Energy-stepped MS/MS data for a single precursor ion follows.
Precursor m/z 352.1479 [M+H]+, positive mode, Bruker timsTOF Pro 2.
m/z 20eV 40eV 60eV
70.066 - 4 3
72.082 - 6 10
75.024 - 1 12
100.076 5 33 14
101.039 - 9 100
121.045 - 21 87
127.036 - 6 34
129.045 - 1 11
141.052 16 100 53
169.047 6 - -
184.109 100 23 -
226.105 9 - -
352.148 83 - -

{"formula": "C17H19F2N3O3", "smiles": "Cc1noc(C2CN(C(=O)CCc3cc(F)ccc3F)CC(C)O2)n1", "name": "3-(2,5-difluorophenyl)-1-[(2R,6R)-2-methyl-6-(3-methyl-1,2,4-oxadiazol-5-yl)morpholin-4-yl]propan-1-one"}
